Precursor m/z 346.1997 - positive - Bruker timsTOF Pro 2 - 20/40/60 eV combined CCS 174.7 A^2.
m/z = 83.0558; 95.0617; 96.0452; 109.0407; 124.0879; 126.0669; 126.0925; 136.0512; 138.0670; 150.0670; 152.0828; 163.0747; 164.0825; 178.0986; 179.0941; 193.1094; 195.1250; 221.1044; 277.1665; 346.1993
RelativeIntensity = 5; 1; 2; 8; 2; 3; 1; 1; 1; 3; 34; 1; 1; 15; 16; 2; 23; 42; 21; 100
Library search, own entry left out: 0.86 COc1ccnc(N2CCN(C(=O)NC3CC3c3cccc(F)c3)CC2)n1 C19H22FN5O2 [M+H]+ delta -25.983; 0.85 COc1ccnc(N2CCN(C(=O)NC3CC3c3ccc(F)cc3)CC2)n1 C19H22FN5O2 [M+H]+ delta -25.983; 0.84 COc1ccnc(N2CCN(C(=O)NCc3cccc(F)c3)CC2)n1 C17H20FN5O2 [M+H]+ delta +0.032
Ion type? [M+H]+
Candidate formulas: C16H23N7O2 (+3.2 ppm), C11H29FN5O4P (-4.9 ppm), C13H24F5N5 (-8.0 ppm); 33 CHNOPSFCl formulas within 10 ppm
Elemental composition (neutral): C16H23N7O2
Formula, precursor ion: C16H24N7O2+
Structure, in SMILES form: COc1ccnc(N2CCN(C(=O)C(C(C)C)n3cncn3)CC2)n1
Compound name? 1-[4-(4-methoxypyrimidin-2-yl)piperazin-1-yl]-3-methyl-2-(1H-1,2,4-triazol-1-yl)butan-1-one
